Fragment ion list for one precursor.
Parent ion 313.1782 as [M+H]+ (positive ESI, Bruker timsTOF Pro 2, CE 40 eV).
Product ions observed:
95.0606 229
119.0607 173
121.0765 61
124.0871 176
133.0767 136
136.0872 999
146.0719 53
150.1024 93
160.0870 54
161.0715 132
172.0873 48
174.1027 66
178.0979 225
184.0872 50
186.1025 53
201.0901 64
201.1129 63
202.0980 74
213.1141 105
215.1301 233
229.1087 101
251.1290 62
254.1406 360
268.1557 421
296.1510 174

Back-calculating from [M+H]+, 313.1782 - 1.0073 yields a neutral mass of 312.1709 Da.
We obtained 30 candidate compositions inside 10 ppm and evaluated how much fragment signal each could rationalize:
C13H21FN6O2 -0.3 ppm, 83%
C14H25N4O2P -1.9 ppm, 71%
C16H20N6O +3.4 ppm, 100%
Going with C16H20N6O here - most fragments fit it, +3.4 ppm off, RDBE 10.
My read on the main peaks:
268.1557 C15H18N5+, loss of formamide (or NH3 + CO) (CH3NO)
254.1406 C14H16N5+, loss of C2H5NO
215.1301 C12H15N4+, loss of C4H6N2O
136.0872 C7H10N3+, loss of C9H11N3O
95.0606 C5H7N2+, loss of C11H14N4O
Fragment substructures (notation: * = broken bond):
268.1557 *CCC(Nc1ccnc(C2CC2)n1)C(*)c1cnn(C)c1
254.1406 *CC(Nc1ccnc(C2CC2)n1)C(*)c1cnn(C)c1
136.0872 *Nc1ccnc(C2CC2)n1
95.0606 *C(*)c1cnn(C)c1
Our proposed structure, Cn1cc(C2NC(=O)CCC2Nc2ccnc(C3CC3)n2)cn1, matches the formula C16H20N6O.
Isomers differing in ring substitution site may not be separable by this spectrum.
